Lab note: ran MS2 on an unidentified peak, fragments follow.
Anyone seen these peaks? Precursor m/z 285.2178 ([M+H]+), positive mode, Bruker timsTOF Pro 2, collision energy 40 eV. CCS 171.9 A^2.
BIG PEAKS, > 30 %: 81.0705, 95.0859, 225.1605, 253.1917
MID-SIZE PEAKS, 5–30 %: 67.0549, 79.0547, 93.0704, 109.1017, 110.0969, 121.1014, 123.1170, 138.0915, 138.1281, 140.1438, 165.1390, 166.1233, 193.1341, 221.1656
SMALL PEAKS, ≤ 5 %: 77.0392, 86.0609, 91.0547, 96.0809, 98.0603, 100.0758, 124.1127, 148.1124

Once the [M+H]+ adduct is accounted for, M = 285.2178 - 1.0073 = 284.2105 Da.
Against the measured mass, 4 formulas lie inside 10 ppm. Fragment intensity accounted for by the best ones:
C15H28N2O3 +1.9 ppm, 92%
C13H25FN6 -6.9 ppm, 57%
C8H25FN8O2 +7.3 ppm, 29%
C13H25FN6 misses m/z 225.1605; C15H28N2O3 gets it as C12H21N2O2+.
The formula C15H28N2O3 best accounts for the observed fragments, at +1.9 ppm and RDBE 3.
Product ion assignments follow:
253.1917 C14H25N2O2+, loss of methanol (CH4O)
225.1605 C12H21N2O2+, loss of C3H8O
166.1233 C10H16NO+, loss of C5H13NO2
95.0859 C7H11+, loss of C8H18N2O3
81.0705 C6H9+, loss of C9H20N2O3
Conclusion: 4-cyclobutyl-N-(1,3-dimethoxypropan-2-yl)piperidine-1-carboxamide, C15H28N2O3, COCC(COC)NC(=O)N1CCC(C2CCC2)CC1.
